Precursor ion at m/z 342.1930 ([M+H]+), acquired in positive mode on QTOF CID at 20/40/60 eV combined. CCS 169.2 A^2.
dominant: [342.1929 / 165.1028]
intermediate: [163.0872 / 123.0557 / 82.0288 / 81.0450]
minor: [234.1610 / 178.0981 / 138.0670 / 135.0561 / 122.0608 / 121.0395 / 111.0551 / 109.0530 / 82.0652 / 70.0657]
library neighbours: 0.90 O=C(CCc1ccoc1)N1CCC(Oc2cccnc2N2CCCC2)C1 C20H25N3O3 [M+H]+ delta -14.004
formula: C18H23N5O2
precursor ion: C18H24N5O2+
fragments: 234.1610 C13H20N3O+; 178.0981 C9H12N3O+; 165.1028 C9H13N2O+; 163.0872 C9H11N2O+; 123.0557 C6H7N2O+; 82.0288 C4H4NO+; 81.0450 C4H5N2+; 70.0657 C4H8N+
smiles: O=C(Cn1cccn1)N1CCC(Oc2cccnc2N2CCCC2)C1
